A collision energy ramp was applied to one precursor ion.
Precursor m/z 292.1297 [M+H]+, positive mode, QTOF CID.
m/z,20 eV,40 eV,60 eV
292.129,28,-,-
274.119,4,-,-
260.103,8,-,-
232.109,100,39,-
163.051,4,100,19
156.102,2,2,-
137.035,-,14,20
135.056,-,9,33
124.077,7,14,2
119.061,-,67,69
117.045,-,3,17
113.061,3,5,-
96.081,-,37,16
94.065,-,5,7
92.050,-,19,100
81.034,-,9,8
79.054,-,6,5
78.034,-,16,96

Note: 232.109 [C12H14N3O2+] is the top peak at low CE, replaced by 92.050 [C6H6N+] once the energy is high.
{"fragments": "232.109 C12H14N3O2+, 163.051 C8H7N2O2+, 137.035 C6H5N2O2+, 135.056 C7H7N2O+, 124.077 C7H10NO+, 119.061 C7H7N2+, 117.045 C7H5N2+, 96.081 C6H10N+", "formula": "C14H17N3O4", "smiles": "COC(=O)C1(NCCn2c(=O)oc3cccnc32)CCC1"}
